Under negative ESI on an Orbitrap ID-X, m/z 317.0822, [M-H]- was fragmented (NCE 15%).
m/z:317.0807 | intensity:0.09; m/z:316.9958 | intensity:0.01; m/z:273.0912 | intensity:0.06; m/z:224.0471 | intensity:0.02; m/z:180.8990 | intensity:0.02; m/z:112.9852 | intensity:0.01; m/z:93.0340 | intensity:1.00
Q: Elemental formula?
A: C20H14O4
Q: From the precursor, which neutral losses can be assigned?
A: CO2 (carbon dioxide) to 273.0912
Q: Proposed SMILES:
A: O=C1OC(c2ccc(O)cc2)(c2ccc(O)cc2)c2ccccc21
Q: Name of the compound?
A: phenolphthalein
